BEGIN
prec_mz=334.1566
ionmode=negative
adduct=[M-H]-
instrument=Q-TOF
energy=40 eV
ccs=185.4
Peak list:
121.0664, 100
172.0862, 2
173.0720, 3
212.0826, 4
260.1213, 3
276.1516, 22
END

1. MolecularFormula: C20H21N3O2
2. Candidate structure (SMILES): Cc1cccc(C)c1OCC(=O)Nc1cccc(-c2nccn2C)c1
3. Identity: 2-(2,6-dimethylphenoxy)-N-[3-(1-methyl-1H-imidazol-2-yl)phenyl]acetamide
